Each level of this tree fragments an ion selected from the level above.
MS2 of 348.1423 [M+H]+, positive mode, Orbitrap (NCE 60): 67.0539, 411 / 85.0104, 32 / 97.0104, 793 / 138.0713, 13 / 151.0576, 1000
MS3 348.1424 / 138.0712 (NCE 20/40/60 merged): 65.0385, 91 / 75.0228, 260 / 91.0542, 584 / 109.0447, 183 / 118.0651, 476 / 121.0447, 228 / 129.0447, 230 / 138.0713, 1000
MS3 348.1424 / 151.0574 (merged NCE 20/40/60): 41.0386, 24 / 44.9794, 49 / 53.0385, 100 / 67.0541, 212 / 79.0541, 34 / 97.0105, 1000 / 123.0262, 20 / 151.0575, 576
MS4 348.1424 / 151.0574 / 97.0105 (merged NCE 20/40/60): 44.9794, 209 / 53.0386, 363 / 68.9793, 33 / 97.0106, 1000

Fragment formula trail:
C19H23FNO2S+, minus C11H14O2S gives C8H9FN+
C19H23FNO2S+, minus C10H12FNO2 gives C9H11S+, minus C4H6 gives C5H5S+
Formula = C19H22FNO2S
Smiles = COC(CNC(=O)C1(c2cccs2)CCCC1)c1cccc(F)c1
